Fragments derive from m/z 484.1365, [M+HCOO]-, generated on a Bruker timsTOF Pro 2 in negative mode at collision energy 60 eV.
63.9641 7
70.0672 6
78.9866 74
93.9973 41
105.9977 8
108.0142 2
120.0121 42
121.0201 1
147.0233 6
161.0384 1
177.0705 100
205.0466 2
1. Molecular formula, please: C20H23F2N3O4S
2. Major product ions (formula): 177.0705 C6H13N2O2S-, 120.0121 C3H6NO2S-, 78.9866 CH3O2S-
3. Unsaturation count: 10
4. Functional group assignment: sulfonamide; urea; benzene ring; aryl fluoride
5. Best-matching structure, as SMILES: CS(=O)(=O)N1CCCN(C(=O)NCc2ccc(Oc3ccccc3F)c(F)c2)CC1
